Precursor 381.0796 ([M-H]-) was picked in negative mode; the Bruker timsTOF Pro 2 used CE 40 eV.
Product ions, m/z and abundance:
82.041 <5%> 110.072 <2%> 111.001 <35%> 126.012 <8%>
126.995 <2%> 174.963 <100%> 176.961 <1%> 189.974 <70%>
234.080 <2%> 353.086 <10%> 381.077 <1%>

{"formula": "C16H19ClN4O3S", "smiles": "CCn1nccc1N1CCCC(NS(=O)(=O)c2ccc(Cl)cc2)C1=O"}
